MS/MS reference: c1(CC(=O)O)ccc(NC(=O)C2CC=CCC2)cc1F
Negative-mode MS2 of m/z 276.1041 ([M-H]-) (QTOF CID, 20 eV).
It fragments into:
276.105 / 2 C15H15FNO3-
232.115 / 100 C14H15FNO-
212.108 / 13 C14H14NO-
CCS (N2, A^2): 166.5
